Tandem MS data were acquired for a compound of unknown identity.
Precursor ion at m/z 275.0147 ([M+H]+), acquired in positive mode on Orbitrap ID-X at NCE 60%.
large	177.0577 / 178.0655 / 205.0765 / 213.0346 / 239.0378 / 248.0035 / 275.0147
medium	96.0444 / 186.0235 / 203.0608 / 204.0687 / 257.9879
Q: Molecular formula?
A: C14H8Cl2N2
Q: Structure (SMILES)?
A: N#CC(=Cc1cc(Cl)cc(Cl)c1)c1cccnc1
